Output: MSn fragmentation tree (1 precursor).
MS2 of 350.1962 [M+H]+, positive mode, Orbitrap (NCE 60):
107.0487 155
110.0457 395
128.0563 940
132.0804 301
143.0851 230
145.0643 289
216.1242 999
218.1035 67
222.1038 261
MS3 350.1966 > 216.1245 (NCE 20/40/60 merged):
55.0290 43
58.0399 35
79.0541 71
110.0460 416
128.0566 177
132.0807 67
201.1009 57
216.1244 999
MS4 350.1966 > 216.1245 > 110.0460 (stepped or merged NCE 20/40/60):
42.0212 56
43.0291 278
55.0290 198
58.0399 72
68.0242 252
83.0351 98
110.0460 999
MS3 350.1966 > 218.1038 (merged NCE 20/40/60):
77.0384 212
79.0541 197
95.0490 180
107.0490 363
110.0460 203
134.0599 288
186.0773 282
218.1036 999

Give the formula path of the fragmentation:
C20H24N5O+ -(C9H10O)-> C11H14N5+ -(C8H10)-> C3H4N5+
C20H24N5O+ -(C10H12)-> C10H12N5O+
formula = C20H23N5O
smiles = CCc1ccc(C2CC(c3ccccc3OC)n3nc(N)nc3N2)cc1
name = 5-(4-ethylphenyl)-7-(2-methoxyphenyl)-4,5,6,7-tetrahydro[1,2,4]triazolo[1,5-a]pyrimidin-2-ylamine
